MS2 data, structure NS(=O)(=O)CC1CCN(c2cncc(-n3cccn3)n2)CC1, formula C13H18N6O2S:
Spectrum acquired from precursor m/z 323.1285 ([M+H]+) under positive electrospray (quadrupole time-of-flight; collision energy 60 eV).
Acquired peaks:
174.0779   100, 93.0453   58, 119.0540   46, 161.0817   36, 146.0677   32, 214.1093   30, 120.0568   29, 147.0678   23, 186.0782   22, 134.0668   22, 173.0826   17, 118.0437   17, 188.0940   16, 81.0457   16, 145.0518   16, 159.0682   15
